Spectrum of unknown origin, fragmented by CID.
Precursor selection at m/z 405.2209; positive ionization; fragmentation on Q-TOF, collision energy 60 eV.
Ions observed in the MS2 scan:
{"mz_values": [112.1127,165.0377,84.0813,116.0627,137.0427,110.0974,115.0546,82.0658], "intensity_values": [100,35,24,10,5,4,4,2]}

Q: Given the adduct [M+H]+, what is the neutral mass? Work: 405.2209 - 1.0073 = 404.2136 Da.
85 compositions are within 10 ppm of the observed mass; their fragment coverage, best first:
C22H32N2O3S +0.6 ppm, 100%
C16H33N6O2PS +3.2 ppm, 100%
C14H28N8O6 +1.1 ppm, 98%
Explained-intensity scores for C22H32N2O3S and C16H33N6O2PS are indistinguishable; the molecular formula is C22H32N2O3S (+0.6 ppm, RDBE 8).
Diagnostic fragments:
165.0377 C9H9OS+, loss of C13H24N2O2
137.0427 C8H9S+, loss of C14H24N2O3
116.0627 C9H8+, loss of C13H25N2O3S
115.0546 C9H7+, loss of C13H26N2O3S
112.1127 C7H14N+, loss of C15H19NO3S
110.0974 C7H12N+, loss of C15H21NO3S
84.0813 C5H10N+, loss of C17H23NO3S; tetrahydropyridinium (piperidine type)
Substructure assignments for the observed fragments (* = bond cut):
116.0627 *c1ccc2c(c1)CCC2
115.0546 *c1ccc2c(c1)CCC2
112.1127 *C1CCN(CC)CC1
110.0974 *C1CCN(CC)CC1
Pretty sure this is CCN1CCC(N(C(=O)CCS(=O)(=O)c2ccc3c(c2)CCC3)C2CC2)CC1 - formula checks out as C22H32N2O3S.
